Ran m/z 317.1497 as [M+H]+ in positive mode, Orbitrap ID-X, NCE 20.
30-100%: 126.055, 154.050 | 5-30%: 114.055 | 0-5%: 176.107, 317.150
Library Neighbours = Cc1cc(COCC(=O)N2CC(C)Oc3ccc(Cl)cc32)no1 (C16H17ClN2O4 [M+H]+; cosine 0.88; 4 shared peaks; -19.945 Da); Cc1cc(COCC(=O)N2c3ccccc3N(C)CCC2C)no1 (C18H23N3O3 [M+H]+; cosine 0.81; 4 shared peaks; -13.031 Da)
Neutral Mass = 316.1423
Formula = C17H20N2O4
Fragments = 154.050 C7H8NO3+, 126.055 C6H8NO2+, 114.055 C5H8NO2+
Rdbe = 9
Smiles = COc1cccc2c1N(C(=O)COCc1cc(C)on1)CCC2
